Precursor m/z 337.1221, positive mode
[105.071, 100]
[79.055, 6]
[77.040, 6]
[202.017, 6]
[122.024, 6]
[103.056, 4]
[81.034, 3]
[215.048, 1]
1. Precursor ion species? [M+H]+
2. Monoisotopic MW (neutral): 336.1144
3. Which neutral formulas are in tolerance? C16H20N2O4S (+1.3 ppm), C17H16N6S (-2.7 ppm), C18H22Cl2N2 (-3.5 ppm), C17H21FN2S2 (+5.4 ppm); 76 CHNOPSFCl formulas within 10 ppm
4. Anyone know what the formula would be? C16H20N2O4S
5. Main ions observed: 202.017 C7H8NO4S+, 122.024 C6H4NO2+, 105.071 C8H9+, 79.055 C6H7+, 77.040 C6H5+
6. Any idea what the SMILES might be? Cc1ccccc1CN(C)C(=O)c1ccc(CNS(C)(=O)=O)o1
7. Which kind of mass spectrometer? Bruker timsTOF Pro 2
8. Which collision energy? 40 eV
9. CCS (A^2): 175.2
